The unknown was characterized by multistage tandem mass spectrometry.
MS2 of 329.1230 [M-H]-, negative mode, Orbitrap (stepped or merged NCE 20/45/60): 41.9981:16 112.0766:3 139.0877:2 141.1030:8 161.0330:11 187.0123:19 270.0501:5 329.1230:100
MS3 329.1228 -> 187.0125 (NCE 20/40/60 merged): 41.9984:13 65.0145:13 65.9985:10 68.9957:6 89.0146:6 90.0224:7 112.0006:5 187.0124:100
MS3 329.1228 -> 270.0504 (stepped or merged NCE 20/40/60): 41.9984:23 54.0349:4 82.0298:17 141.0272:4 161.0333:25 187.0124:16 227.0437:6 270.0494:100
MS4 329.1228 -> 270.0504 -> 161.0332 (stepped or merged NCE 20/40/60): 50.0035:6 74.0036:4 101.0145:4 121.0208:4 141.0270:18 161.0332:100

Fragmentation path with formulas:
C14H16F3N4O2- -(C7H14N2O)-> C7H2F3N2O-
C14H16F3N4O2- -(C3H9N)-> C11H7F3N3O2- -(C5H3NO2)-> C6H4F3N2-
{"formula": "C14H17F3N4O2", "smiles": "CC(C)C1C(=O)NCCN1C(=O)Nc1ccc(C(F)(F)F)nc1"}
